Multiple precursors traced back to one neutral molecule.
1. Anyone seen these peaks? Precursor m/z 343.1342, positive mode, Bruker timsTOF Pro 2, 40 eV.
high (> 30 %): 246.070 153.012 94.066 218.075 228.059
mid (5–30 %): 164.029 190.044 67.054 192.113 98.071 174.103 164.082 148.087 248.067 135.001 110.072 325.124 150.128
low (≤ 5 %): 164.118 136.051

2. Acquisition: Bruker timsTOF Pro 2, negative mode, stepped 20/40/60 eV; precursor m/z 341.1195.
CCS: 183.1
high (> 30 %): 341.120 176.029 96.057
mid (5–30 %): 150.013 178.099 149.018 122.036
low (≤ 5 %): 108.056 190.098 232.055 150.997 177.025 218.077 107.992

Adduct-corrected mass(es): 342.1269 from 343.1342 as [M+H]+; 342.1268 from 341.1195 as [M-H]-.
Elemental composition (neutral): C16H18N6OS
Major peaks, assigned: from the [M+H]+ precursor, 246.070 C12H12N3OS+; 228.059 C12H10N3S+; 218.075 C11H12N3S+; 164.029 C7H6N3S+; 94.066 C6H8N+
Give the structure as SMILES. Cc1cc(NC(=O)C2CCCN(c3ncnc4sccc34)C2)[nH]n1
